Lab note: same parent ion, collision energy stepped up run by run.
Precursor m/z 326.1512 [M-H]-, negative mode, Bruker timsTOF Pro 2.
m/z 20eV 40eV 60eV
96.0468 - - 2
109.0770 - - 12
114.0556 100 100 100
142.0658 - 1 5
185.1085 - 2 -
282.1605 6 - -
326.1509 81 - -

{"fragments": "114.0556 C5H8NO2-, 109.0770 C6H9N2-", "formula": "C18H21N3O3", "smiles": "Cc1nn(-c2ccccc2)c(C)c1CC(=O)N1CCC(C(=O)O)C1"}
